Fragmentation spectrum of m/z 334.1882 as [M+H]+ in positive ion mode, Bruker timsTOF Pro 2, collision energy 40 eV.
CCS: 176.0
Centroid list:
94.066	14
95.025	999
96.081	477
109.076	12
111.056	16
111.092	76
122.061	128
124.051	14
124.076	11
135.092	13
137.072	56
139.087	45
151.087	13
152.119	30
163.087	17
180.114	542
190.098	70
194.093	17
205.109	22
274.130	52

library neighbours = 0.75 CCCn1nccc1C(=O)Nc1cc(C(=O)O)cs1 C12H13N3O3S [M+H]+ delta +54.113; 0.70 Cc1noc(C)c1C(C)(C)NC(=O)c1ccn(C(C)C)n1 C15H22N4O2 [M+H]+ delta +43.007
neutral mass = 333.1801
formula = C16H23N5O3
precursor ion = C16H24N5O3+
fragments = 274.130 C13H16N5O2+, 190.098 C10H12N3O+, 180.114 C9H14N3O+, 137.072 C7H9N2O+, 122.061 C7H8NO+, 111.092 C6H11N2+, 96.081 C6H10N+, 95.025 C4H3N2O+
smiles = Cc1noc(CC2(O)CCCN(C(=O)c3ccnn3C(C)C)C2)n1
name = 3-[(3-methyl-1,2,4-oxadiazol-5-yl)methyl]-1-[1-(propan-2-yl)-1H-pyrazole-5-carbonyl]piperidin-3-ol
